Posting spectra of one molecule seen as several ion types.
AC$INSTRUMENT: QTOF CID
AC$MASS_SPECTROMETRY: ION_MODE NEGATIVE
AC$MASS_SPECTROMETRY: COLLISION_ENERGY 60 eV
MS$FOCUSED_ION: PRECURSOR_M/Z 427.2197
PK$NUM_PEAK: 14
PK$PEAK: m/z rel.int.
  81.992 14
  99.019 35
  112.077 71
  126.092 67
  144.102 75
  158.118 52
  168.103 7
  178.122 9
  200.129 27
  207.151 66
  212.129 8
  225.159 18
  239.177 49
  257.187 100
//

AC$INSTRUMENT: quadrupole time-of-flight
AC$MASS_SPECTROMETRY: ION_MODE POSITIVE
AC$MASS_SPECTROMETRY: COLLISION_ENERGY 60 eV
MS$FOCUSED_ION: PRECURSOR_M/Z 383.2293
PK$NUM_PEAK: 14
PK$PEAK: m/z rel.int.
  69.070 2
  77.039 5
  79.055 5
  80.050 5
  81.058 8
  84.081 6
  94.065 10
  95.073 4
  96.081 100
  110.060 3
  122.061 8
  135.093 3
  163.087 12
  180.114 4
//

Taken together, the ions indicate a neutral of 382.2215 from 427.2197 as [M+HCOO]-; 382.2220 from 383.2293 as [M+H]+.
{"formula": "C18H30N4O5", "fragments": "from the [M+HCOO]- precursor, 257.187 C13H25N2O3-; 207.151 C12H19N2O-; 144.102 C7H14NO2-; 126.092 C7H12NO-; 112.077 C6H10NO-", "smiles": "COC(CC(C)C)C(=O)NCC1(O)CCN(C(=O)Cc2nonc2C)CC1", "name": "N-({4-hydroxy-1-[2-(4-methyl-1,2,5-oxadiazol-3-yl)acetyl]piperidin-4-yl}methyl)-2-methoxy-4-methylpentanamide"}
